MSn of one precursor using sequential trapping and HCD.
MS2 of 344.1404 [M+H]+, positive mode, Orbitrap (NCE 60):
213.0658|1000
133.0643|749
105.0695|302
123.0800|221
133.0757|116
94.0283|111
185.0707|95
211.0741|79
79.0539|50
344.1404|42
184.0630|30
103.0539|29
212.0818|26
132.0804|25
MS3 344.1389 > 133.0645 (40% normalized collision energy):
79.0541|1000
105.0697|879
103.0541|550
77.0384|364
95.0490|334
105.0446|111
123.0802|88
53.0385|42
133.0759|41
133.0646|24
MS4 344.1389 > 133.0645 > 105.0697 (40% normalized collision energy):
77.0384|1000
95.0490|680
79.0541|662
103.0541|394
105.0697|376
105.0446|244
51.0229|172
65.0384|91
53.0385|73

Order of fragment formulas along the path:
C21H18N3O2+ -(C12H9N3O)-> C9H9O+ -(CO)-> C8H9+
Question: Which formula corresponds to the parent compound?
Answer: C21H17N3O2
Question: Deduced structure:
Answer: Cc1cc(C)cc(C(=O)Nc2ccc(-c3nc4ncccc4o3)cc2)c1
Question: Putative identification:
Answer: 3,5-dimethyl-N-[4-([1,3]oxazolo[4,5-b]pyridin-2-yl)phenyl]benzamide
